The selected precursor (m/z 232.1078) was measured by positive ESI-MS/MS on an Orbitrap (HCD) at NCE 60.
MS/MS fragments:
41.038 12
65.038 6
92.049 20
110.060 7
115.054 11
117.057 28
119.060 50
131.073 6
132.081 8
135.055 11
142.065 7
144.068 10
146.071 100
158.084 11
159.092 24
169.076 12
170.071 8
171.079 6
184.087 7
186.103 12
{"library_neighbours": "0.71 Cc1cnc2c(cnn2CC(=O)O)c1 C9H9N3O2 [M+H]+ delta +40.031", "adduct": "[M+H]+", "neutral_mass": "231.1008", "formula": "C12H13N3O2", "fragments": "186.103 C11H12N3+; 146.071 C8H8N3+; 41.038 C3H5+", "rdbe": "8", "smiles": "n1cc(C)cc2c(C3CC3)nn(CC(=O)O)c12"}
